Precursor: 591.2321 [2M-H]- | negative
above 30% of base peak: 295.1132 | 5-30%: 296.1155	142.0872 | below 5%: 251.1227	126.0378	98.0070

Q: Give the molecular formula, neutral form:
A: C14H20N2O3S
Q: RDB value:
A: 6
Q: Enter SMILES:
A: Cc1ncsc1CCC(=O)N1CCC(CC(=O)O)CC1
Q: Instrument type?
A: Bruker timsTOF Pro 2
Q: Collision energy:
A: 20/40/60 eV combined
Q: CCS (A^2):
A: 244.9
